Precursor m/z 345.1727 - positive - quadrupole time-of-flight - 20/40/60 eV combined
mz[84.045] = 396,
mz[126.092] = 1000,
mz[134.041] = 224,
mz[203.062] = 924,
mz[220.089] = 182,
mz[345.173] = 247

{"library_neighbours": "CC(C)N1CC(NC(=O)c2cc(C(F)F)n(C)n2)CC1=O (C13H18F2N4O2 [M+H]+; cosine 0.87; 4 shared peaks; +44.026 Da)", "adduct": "[M+H]+", "candidate_formulas": "C18H21FN4O2 (+1.7 ppm), C10H20N10O4 (-4.3 ppm), C11H26FN4O5P (+8.5 ppm); 54 CHNOPSFCl formulas within 10 ppm", "formula": "C18H21FN4O2", "precursor_ion": "C18H22FN4O2+", "smiles": "CC(C)N1CC(NC(=O)c2cc(-c3ccc(F)cc3)n(C)n2)CC1=O"}
